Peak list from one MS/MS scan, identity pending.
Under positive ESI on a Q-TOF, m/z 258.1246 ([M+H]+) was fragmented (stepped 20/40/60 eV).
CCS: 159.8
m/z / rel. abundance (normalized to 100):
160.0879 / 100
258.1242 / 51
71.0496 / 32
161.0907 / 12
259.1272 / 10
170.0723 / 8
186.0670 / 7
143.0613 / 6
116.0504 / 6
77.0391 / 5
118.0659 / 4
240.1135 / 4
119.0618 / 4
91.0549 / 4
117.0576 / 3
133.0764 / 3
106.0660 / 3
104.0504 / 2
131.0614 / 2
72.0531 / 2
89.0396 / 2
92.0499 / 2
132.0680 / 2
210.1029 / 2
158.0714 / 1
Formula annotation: C14H15N3O2. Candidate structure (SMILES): O=C(Nc1ccn(-c2ccccc2)n1)C1CCCO1.
